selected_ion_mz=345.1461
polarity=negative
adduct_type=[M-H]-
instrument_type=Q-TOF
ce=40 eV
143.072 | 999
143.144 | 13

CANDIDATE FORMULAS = C17H28FO2PS (+0.6 ppm), C10H24ClFN6O4 (+0.6 ppm), C18H22N2O5 (+1.5 ppm), C19H23FN2OS (+5.4 ppm), C8H21ClF2N10O (-6.5 ppm); 68 CHNOPSFCl formulas within 10 ppm
FORMULA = C18H22N2O5
PRECURSOR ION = C18H21N2O5-
SMILES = c1(=O)c2ccccc2[nH]c(=O)n1CCCOC(=O)C1(C)CCOCC1
